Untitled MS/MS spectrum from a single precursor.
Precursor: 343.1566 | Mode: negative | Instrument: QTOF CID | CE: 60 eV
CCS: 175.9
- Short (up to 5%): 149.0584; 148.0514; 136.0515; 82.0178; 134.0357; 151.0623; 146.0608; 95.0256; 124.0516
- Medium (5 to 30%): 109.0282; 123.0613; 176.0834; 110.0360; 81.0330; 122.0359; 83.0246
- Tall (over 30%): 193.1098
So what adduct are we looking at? [M-H]-. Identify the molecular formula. C18H21FN4O2. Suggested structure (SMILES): Cc1ccc(F)c(CC(=O)NC2CCCN(c3ncc[nH]c3=O)C2)c1.
